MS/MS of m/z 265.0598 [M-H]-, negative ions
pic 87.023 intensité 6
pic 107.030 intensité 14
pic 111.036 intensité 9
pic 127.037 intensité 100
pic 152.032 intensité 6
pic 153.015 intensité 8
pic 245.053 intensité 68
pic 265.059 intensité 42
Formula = C13H9F3N2O
Precursor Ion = C13H8F3N2O-
Neutral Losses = FH (hydrogen fluoride) to 245.053
Groups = amide, benzene ring, pyridine, aryl fluoride
Smiles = O=C(Cc1ccc(F)c(F)c1)Nc1ccncc1F
Instrument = Bruker timsTOF Pro 2
Collision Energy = 20/40/60 eV combined
Ccs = 155.1
